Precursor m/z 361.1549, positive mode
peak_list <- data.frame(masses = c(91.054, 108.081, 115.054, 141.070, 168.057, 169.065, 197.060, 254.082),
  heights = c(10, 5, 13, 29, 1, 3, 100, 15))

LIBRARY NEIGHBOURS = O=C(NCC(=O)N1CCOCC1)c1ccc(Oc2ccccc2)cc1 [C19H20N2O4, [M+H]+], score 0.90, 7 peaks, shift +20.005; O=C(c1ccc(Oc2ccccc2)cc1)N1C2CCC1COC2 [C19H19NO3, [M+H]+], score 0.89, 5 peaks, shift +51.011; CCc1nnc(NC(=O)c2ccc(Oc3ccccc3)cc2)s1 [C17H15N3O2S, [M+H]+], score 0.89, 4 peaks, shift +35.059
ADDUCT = [M+H]+
FORMULA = C22H20N2O3
PRECURSOR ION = C22H21N2O3+
FRAGMENTS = 254.082 C15H12NO3+; 197.060 C13H9O2+; 141.070 C11H9+; 108.081 C7H10N+; 91.054 C7H7+
DIAGNOSTIC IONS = 91.054 = benzyl/tropylium
NAME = N-benzyl-2-[(4-phenoxyphenyl)formamido]acetamide
SMILES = O=C(CNC(=O)c1ccc(Oc2ccccc2)cc1)NCc1ccccc1
INSTRUMENT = Bruker timsTOF Pro 2
COLLISION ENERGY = stepped 20/40/60 eV
CCS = 199.8
